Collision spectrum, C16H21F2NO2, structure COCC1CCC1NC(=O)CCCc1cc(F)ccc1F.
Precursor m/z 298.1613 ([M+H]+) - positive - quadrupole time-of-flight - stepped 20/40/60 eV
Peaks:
| mz | Rel. Int. % | ion |
| ---: | ---: | ---: |
| 84.081 | 32 | C5H10N+ |
| 101.020 | 3 |  |
| 107.030 | 3 | C7H4F+ |
| 116.107 | 4 | C6H14NO+ |
| 127.036 | 100 | C7H5F2+ |
| 155.067 | 4 | C9H9F2+ |
| 183.062 | 11 | C10H9F2O+ |
| 200.089 | 4 | C10H12F2NO+ |
| 266.136 | 46 | C15H18F2NO+ |
| 298.162 | 3 | C16H22F2NO2+ |
Collision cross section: 164.4
